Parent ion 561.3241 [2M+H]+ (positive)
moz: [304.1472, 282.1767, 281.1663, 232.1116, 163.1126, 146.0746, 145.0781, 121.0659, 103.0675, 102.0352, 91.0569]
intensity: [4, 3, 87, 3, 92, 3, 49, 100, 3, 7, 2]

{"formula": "C15H21FN2O2", "smiles": "CC(C)Oc1ccc(C(C)NC(=O)N2CC(F)C2)cc1", "instrument": "Bruker timsTOF Pro 2", "collision_energy": "stepped 20/40/60 eV", "ccs": "239.8"}
